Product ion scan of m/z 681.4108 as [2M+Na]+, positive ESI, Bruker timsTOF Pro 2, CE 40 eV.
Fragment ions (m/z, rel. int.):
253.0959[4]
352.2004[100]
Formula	C19H27N3O2
Smiles	CC1CCCN(C(=O)NC(CN2CCCC2=O)c2ccccc2)C1
